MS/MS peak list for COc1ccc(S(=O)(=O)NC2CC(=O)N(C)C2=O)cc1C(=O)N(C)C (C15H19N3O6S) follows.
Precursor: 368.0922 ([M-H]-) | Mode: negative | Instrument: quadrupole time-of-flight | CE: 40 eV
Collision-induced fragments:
- (162.0562 0.080)
- (163.0643 0.118)
- (168.9966 0.022)
- (171.0006 0.024)
- (177.0798 0.361)
- (178.0783 1.000)
- (185.0153 0.092)
- (226.0188 0.189)
- (241.0297 0.140)
- (242.0444 0.394)
- (255.0449 0.032)
- (257.0607 0.781)
- (283.0768 0.459)
Collision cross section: 186.1
